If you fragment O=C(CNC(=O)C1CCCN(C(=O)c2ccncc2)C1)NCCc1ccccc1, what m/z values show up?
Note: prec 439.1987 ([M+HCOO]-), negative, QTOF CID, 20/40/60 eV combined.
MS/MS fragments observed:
{"Mz": [99.0199,121.0411,155.0830,167.0832,177.1037,259.1457,271.1457,289.1308,393.1942], "intensity": [0.02,0.03,0.17,0.03,0.06,0.10,0.04,0.03,1.00], "ann": ["C3H3N2O2-","C6H5N2O-","C7H11N2O2-","C8H11N2O2-","C10H13N2O-","C15H19N2O2-","C16H19N2O2-","C14H17N4O3-","C22H25N4O3-"]}
Collision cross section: 205.0
